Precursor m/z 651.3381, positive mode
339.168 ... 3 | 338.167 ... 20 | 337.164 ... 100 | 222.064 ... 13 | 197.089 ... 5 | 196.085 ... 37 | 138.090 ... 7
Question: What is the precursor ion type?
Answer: [2M+Na]+
Question: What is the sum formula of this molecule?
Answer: C17H22N4O2
Question: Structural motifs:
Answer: methoxy, urea, benzene ring, pyrazole
Question: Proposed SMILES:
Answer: COC1(CNC(=O)Nc2cc(C)n(-c3ccccc3)n2)CCC1
Question: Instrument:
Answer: Bruker timsTOF Pro 2
Question: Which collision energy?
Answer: 60 eV
Question: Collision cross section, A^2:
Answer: 260.4
